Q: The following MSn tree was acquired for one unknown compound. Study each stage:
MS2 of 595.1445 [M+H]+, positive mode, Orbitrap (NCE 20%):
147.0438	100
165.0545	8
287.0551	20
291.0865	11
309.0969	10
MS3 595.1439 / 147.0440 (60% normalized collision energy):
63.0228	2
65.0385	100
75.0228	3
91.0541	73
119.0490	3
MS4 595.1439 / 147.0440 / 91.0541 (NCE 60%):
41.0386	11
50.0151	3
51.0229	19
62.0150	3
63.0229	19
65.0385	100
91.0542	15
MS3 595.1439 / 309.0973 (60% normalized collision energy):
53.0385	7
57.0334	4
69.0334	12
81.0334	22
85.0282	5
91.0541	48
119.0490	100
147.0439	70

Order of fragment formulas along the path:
C30H27O13+, minus C21H20O11 gives C9H7O2+, minus C2O2 gives C7H7+
C30H27O13+, minus C15H10O6 gives C15H17O7+
Question: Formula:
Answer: C30H26O13
Question: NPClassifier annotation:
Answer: Shikimates and Phenylpropanoids / Flavonoids / Flavonols
Question: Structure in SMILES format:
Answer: O=C(C=Cc1ccc(O)cc1)OCC1OC(Oc2c(-c3ccc(O)cc3)oc3cc(O)cc(O)c3c2=O)C(O)C(O)C1O
Question: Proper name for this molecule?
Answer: Tiliroside
